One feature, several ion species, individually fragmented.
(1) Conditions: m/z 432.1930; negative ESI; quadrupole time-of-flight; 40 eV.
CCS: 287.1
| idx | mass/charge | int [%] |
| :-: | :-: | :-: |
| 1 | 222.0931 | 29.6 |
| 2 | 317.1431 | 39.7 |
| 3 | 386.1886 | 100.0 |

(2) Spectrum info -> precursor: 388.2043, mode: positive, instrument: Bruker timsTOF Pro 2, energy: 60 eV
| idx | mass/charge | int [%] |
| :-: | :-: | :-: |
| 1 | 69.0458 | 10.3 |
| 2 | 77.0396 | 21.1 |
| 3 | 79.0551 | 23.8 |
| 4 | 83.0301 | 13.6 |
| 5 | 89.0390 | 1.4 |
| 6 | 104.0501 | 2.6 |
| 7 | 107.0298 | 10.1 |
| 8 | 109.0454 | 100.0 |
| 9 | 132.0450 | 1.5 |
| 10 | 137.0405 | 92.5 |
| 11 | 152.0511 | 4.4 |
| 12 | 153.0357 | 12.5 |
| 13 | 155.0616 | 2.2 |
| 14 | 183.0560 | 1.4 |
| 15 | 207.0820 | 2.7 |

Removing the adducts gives 387.1948 from 432.1930 as [M+HCOO]-; 387.1970 from 388.2043 as [M+H]+.
Q: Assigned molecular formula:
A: C21H26FN3O3
Q: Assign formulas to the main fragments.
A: from the [M+HCOO]- precursor, 386.1886 C21H25FN3O3-; 222.0931 C12H13FNO2-
Q: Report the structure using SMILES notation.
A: O=C(NC1CC(Cn2cccn2)CC1O)c1ccc(F)c(COCC2CC2)c1
